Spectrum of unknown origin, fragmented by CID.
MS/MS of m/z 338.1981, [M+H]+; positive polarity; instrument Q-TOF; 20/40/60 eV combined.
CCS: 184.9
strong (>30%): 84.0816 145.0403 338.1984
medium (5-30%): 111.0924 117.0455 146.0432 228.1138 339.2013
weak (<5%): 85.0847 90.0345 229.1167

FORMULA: C19H23N5O
SMILES: c1(C(=O)N2CCCC(n3ccnc3C(C)C)C2)c[nH]c2ncccc12
NAME: 3-[2-(propan-2-yl)-1H-imidazol-1-yl]-1-{1H-pyrrolo[2,3-b]pyridine-3-carbonyl}piperidine
